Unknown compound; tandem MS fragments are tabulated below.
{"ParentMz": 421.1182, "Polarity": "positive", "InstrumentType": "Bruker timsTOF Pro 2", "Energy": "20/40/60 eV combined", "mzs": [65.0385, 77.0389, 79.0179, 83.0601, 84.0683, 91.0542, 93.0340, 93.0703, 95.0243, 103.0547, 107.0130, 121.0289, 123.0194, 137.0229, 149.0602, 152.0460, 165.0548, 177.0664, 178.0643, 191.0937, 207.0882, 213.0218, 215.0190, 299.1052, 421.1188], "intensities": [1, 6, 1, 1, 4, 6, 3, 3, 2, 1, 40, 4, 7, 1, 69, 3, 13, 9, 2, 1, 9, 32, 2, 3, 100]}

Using [M+H]+, the arithmetic 421.1182 - 1.0073 gives 420.1109 Da for M.
Formula: C18H20N4O6S, +1.4 ppm, RDBE 11 (one of 238 candidates at 10 ppm).
Fragments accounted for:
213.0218 C9H9O4S+, loss of C9H12N4O2
207.0882 C9H11N4O2+, loss of C9H10O4S
177.0664 C9H9N2O2+, loss of C9H12N2O4S
149.0602 C9H9O2+, loss of C9H12N4O4S
123.0194 C5H3N2O2+, loss of C13H18N2O4S
107.0130 C6H3O2+, loss of C12H18N4O4S
77.0389 C6H5+, loss of C12H16N4O6S; phenyl
The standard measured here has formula C18H20N4O6S and structure S(=O)(=O)(c1ccc2c(c1)OCCCO2)N1CCN(C(=O)c2ccc(=O)[nH]n2)CC1.
